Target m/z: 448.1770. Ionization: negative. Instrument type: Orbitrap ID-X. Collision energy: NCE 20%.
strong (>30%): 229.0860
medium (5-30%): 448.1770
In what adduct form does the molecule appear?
[M-H]-
Determine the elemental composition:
C26H27NO6
Precursor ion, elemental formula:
C26H26NO6-
Formula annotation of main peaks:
229.0860 C14H13O3-
State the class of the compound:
Carboxylic acids and derivatives / Amino acids, peptides, and analogues
Which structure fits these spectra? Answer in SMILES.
Cc1c(OC(C)C(=O)NC(Cc2ccccc2)C(=O)O)ccc2c3c(c(=O)oc12)CCCC3
